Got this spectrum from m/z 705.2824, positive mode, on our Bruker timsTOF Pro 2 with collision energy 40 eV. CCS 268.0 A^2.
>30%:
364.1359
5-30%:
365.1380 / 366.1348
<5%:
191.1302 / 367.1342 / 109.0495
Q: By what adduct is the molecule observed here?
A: [2M+Na]+
Q: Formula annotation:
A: C17H24FNO3S
